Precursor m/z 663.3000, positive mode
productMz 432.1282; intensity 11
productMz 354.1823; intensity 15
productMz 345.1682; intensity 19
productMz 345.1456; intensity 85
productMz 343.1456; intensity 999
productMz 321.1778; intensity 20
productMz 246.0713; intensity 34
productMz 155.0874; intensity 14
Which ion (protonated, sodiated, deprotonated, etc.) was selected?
[2M+Na]+
What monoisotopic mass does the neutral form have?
320.1558
Give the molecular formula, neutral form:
C17H24N2O2S
Output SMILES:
N1(C(=O)NCc2cccc(CSC)c2)C2CCC1CC(O)C2
Which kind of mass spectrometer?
Bruker timsTOF Pro 2
Collision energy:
40 eV
CCS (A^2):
244.1
